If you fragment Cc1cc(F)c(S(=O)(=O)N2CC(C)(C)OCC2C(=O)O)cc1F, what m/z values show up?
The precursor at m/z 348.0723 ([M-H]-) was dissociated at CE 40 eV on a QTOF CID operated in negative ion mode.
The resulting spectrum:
212.0186/80 [C9H7FNO2S-]
206.9938/20
165.0722/39
148.0576/21
141.0524/23
140.0279/66
127.0371/100 [C7H5F2-]
107.0299/34 [C7H4F-]
Collision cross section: 179.0
